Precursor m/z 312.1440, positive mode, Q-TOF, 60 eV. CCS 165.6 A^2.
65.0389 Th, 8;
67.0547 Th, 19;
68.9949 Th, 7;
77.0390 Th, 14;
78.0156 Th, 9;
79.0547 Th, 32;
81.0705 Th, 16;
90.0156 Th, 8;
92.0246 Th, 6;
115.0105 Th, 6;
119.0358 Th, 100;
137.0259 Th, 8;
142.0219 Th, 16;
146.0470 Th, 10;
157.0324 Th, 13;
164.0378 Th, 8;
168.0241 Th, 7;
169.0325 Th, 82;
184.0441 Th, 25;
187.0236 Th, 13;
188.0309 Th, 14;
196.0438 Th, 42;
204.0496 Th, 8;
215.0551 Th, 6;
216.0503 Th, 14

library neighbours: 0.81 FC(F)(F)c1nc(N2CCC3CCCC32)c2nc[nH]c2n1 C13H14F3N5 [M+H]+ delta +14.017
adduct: [M+H]+
neutral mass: 311.1358
formula: C14H16F3N5
fragments: 196.0438 C7H4F2N5+, 184.0441 C6H4F2N5+, 169.0325 C6H3F2N4+, 119.0358 C5H3N4+, 79.0547 C6H7+
rdbe: 8
groups: pyrrolidine; imidazole; pyrimidine; trifluoromethyl
smiles: FC(F)(F)c1nc(N2CCCC2C2CCC2)c2nc[nH]c2n1
